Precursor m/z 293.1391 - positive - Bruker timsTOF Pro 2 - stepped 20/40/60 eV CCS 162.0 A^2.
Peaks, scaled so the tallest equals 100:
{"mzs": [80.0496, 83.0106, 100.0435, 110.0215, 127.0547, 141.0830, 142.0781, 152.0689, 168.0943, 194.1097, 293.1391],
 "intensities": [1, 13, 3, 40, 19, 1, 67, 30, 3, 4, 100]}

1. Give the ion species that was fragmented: [M+H]+
2. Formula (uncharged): C12H16F4N4
3. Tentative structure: CCc1ncnc(NC2CC(NCC(F)(F)F)C2)c1F
